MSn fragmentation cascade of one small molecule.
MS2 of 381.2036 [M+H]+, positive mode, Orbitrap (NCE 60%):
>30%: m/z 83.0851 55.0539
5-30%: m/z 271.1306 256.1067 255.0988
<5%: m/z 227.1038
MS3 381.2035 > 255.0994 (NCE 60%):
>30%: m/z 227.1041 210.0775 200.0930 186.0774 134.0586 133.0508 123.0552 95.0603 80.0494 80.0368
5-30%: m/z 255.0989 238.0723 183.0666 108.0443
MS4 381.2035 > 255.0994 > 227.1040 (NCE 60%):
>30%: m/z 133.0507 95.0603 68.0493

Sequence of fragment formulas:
C20H25N6O2+ -(C8H14O)-> C12H11N6O+ -(CO)-> C11H11N6+
From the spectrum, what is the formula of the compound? C20H24N6O2. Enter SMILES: COc1ccc(Nc2ncnc3c2cnn3C)cc1NC(=O)C1CCCCC1.
